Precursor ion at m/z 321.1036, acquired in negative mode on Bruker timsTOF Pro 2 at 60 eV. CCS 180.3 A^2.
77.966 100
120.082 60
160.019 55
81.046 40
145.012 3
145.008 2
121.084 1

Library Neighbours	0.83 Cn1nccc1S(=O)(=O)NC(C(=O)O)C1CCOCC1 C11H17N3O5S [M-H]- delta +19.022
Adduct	[M-H]-
Formula	C14H18N4O3S
Smiles	CCc1ccc(NC(=O)CNS(=O)(=O)c2cn(C)cn2)cc1
Name	N-(4-ethylphenyl)-2-(1-methyl-1H-imidazole-4-sulfonamido)acetamide
